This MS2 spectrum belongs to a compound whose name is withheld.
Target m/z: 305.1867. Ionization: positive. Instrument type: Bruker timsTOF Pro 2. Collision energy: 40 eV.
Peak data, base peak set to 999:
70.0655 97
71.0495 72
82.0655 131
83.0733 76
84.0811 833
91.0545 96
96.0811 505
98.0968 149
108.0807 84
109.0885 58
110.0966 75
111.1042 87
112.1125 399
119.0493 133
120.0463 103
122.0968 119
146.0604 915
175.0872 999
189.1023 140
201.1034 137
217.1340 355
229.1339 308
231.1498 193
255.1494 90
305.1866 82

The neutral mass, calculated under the [M+H]+ assumption, is 305.1867 - 1.0073 = 304.1794 Da.
10 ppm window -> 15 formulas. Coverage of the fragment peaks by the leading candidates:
C17H24N2O3 +2.4 ppm, 97%
C11H25N6O2P +5.8 ppm, 63%
C10H21FN8O2 +7.5 ppm, 65%
The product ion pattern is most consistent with C17H24N2O3 (mass error +2.4 ppm, RDBE 7).
Candidate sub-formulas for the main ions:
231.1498 C14H19N2O+, loss of C3H6O2 (methyl acetate or propionic acid)
229.1339 C14H17N2O+, loss of C3H8O2
217.1340 C13H17N2O+, loss of C4H8O2
175.0872 C10H11N2O+, loss of C7H14O2
146.0604 C9H8NO+, loss of C8H17NO2
112.1125 C7H14N+, loss of C10H11NO3
98.0968 C6H12N+, loss of C11H13NO3
96.0811 C6H10N+, loss of C11H15NO3
84.0811 C5H10N+, loss of C12H15NO3
Annotated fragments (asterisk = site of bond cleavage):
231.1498 *CN(CCOc1ccccc1C#N)CC(*)(C)C
229.1339 *CN(CCOc1ccccc1C#N)CC(*)(C)C
217.1340 *N(CCOc1ccccc1C#N)CC(*)(C)C
146.0604 *CCOc1ccccc1C#N
Here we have 2-{2-[6-(methoxymethyl)-2,2-dimethylmorpholin-4-yl]ethoxy}benzonitrile, C17H24N2O3, whose SMILES is COCC1CN(CCOc2ccccc2C#N)CC(C)(C)O1.
